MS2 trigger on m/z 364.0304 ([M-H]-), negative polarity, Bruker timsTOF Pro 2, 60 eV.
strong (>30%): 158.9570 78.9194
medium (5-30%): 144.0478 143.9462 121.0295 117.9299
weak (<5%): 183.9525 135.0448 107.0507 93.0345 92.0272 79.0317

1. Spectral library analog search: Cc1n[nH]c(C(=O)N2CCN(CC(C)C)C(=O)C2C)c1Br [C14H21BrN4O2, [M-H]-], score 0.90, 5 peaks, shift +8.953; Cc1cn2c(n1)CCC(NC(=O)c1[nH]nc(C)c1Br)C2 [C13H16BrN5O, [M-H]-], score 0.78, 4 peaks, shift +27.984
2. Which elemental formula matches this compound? C15H16BrN3O3
3. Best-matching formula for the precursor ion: C15H15BrN3O3-
4. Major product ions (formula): 183.9525 C5H3BrN3-, 158.9570 C4H4BrN2-, 144.0478 C9H6NO-, 143.9462 C4H3BrN-, 121.0295 C7H5O2-, 107.0507 C7H7O-, 93.0345 C6H5O-, 78.9194 Br-
5. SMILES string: c1(C2CN(C(=O)c3[nH]nc(C)c3Br)CCO2)cccc(O)c1
